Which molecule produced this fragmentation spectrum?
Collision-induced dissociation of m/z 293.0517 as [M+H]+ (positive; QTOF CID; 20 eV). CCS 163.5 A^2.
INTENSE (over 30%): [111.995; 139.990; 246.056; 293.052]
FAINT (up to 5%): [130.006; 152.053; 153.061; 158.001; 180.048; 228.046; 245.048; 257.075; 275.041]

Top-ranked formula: C14H13ClN2OS
Canonical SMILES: CSc1cccc(N(C)C(=O)c2cc(Cl)ccn2)c1
